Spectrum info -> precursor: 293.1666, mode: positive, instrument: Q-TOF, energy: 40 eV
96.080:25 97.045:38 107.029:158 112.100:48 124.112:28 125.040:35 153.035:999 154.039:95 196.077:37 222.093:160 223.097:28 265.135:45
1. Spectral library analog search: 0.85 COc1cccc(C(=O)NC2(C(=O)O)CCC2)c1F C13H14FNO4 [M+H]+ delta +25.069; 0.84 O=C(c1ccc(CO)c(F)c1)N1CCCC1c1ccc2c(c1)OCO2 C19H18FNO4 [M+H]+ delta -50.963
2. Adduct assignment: [M+H]+
3. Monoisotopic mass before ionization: 292.1587
4. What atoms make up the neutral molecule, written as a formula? C16H21FN2O2
5. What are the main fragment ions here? 222.093 C12H13FNO2+; 153.035 C8H6FO2+; 107.029 C7H4F+
6. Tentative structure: O=C(c1ccc(CO)c(F)c1)N1CCC(N2CCCC2)C1
7. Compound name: (4-{[1,3'-bipyrrolidine]-1'-carbonyl}-2-fluorophenyl)methanol
